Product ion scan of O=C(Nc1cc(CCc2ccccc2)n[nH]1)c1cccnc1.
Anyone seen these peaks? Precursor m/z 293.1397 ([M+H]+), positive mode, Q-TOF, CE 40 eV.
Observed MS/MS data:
78.034:24 80.037:5 80.050:12 91.055:4 105.045:2 105.070:4 106.029:34 184.075:100 197.082:5 202.086:10 214.098:2 275.130:74
CCS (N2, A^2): 174.0
